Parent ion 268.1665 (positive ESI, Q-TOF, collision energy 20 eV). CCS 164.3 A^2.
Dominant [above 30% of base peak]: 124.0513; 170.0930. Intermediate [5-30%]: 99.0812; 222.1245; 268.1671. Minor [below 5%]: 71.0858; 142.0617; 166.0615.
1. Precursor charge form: [M+H]+
2. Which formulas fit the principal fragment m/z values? 222.1245 C11H16N3O2+, 170.0930 C7H12N3O2+, 124.0513 C5H6N3O+
3. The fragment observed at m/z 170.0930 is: C7H12N3O2+
4. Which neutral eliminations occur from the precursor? C2H6O (ethanol) to 222.1245
5. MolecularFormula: C13H21N3O3
6. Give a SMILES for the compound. CCOC(=O)c1cn(C)nc1NC(=O)CC(C)(C)C
